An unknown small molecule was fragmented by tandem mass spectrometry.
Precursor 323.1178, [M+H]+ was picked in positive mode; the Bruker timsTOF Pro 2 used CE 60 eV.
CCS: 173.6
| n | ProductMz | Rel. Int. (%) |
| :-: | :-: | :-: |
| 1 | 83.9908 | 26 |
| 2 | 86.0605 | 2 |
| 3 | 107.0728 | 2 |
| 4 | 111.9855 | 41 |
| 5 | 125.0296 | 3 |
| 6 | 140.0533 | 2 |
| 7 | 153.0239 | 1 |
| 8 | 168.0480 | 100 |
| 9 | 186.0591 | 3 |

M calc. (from [M+H]+): 323.1178 - 1.0073 = 322.1105 Da
Accurate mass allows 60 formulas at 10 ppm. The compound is C14H18N4O3S (+1.7 ppm, 8 rings plus double bonds).
The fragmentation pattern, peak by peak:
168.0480 C8H10NOS+, loss of C6H9N3O2
111.9855 C4H2NOS+, loss of C10H17N3O2
83.9908 C3H2NS+, loss of C11H17N3O3
Substructures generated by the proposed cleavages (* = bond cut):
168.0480 *C(=O)c1csc(C(C)(C)C)n1
111.9855 *C(=O)c1csc(*)n1
83.9908 *c1csc(*)n1
It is 4-(2-tert-butyl-1,3-thiazole-4-carbonyl)-3-(1,2,4-oxadiazol-3-yl)morpholine, C14H18N4O3S; SMILES string CC(C)(C)c1nc(C(=O)N2CCOCC2c2ncon2)cs1.
